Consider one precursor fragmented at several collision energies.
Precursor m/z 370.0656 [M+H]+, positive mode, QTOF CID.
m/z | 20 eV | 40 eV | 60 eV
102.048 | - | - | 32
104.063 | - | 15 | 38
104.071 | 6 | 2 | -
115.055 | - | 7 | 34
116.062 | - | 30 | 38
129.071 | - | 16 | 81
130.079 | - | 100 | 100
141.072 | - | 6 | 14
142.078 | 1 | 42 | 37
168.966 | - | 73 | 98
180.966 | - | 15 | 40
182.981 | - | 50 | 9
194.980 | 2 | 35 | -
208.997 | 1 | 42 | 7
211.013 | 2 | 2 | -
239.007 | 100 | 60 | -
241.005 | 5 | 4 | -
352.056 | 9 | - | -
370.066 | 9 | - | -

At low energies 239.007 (C11H12BrO+) dominates the spectrum; 130.079 (C10H10+) does so at high energies.
1. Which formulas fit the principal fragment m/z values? 239.007 C11H12BrO+, 208.997 C10H10Br+, 194.980 C9H8Br+, 182.981 C8H8Br+, 180.966 C8H6Br+, 168.966 C7H6Br+, 142.078 C11H10+, 141.072 C11H9+
2. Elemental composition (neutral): C16H20BrNO4
3. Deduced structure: CN(CCC(=O)O)C(=O)C1(c2cccc(Br)c2)CCOCC1
4. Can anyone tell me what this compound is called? 3-{1-[4-(3-bromophenyl)oxan-4-yl]-N-methylformamido}propanoic acid
